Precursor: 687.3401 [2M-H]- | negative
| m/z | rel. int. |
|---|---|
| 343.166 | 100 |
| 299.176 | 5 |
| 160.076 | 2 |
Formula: C19H24N2O4
Fragments: 343.166 C19H23N2O4-; 299.176 C18H23N2O2-
Groups: carboxylic acid, amide, lactam, benzene ring, piperidine
Smiles: c1(C(=O)N2CCCC(CCC(=O)O)C2)ccc(N2CCCC2=O)cc1
Instrument: Bruker timsTOF Pro 2
Collision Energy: stepped 20/40/60 eV
Ccs: 255.0
